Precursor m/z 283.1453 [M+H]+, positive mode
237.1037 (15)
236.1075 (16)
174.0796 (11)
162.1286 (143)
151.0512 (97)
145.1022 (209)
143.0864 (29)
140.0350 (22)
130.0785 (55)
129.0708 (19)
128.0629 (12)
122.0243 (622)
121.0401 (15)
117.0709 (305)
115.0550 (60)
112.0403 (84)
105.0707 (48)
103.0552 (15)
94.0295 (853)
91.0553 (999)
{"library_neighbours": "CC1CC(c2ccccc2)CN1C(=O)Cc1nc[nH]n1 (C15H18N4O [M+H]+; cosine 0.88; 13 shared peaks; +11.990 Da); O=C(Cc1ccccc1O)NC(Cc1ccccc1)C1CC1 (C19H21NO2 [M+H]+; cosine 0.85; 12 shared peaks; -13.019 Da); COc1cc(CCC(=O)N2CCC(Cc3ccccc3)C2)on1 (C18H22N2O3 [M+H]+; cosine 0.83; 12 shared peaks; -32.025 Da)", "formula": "C17H18N2O2", "fragments": "145.1022 C11H13+; 122.0243 C6H4NO2+; 117.0709 C9H9+; 94.0295 C5H4NO+; 91.0553 C7H7+", "groups": "amide; benzene ring; pyridine; pyrrolidine", "name": "2-(2-benzylpyrrolidine-1-carbonyl)pyridin-3-ol", "smiles": "O=C(c1ncccc1O)N1CCCC1Cc1ccccc1", "instrument": "Bruker timsTOF Pro 2", "collision_energy": "40 eV", "ccs": "160.1"}
